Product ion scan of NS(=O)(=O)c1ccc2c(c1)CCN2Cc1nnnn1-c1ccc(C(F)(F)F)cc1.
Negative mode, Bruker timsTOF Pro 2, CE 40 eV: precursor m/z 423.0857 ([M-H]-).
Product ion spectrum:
strong (>30%): 185.033
medium (5-30%): 145.077 165.027 209.039 [C9H9N2O2S-]
weak (<5%): 143.061
